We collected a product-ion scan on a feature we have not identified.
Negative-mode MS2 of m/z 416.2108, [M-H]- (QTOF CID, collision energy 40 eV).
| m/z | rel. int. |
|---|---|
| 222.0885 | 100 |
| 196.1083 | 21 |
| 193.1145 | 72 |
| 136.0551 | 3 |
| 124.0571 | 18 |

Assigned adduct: [M-H]-. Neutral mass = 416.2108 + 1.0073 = 417.2181 Da.
formula_candidates=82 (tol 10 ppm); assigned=C21H28FN5O3; error=+1.1 ppm; rdbe=10
Subformula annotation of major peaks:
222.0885 C10H12N3O3-, loss of C11H15FN2
196.1083 C9H14N3O2-, loss of C12H13FN2O
193.1145 C11H14FN2-, loss of C10H13N3O3
124.0571 C7H7FN-, loss of C14H20N4O3
Verdict: CC1CN(c2cccc(F)c2)CCN1C(=O)NCC1CCCC12NC(=O)N(C)C2=O (formula C21H28FN5O3).
